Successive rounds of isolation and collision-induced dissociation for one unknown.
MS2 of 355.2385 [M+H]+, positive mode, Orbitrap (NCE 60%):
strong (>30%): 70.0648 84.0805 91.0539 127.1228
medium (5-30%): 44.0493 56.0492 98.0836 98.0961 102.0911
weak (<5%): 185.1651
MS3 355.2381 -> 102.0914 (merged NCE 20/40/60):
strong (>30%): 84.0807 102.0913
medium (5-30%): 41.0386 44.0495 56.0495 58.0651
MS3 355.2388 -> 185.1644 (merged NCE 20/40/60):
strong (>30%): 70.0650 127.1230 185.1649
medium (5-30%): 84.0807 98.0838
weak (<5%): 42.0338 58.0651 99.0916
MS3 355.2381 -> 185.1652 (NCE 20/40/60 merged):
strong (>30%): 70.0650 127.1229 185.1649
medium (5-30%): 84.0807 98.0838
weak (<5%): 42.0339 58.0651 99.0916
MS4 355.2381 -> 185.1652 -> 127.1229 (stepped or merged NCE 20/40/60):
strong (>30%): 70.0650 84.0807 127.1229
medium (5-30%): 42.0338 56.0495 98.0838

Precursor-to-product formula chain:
C22H31N2O2+ -(C17H19NO)-> C5H12NO+
C22H31N2O2+ -(C12H10O)-> C10H21N2O+ -(C3H6O)-> C7H15N2+
Determine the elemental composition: C22H30N2O2. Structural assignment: OCCCN1CCN(CCCOc2ccccc2-c2ccccc2)CC1. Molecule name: 3-{4-[3-([1,1'-biphenyl]-2-yloxy)propyl]-1-piperazinyl}-1-propanol.
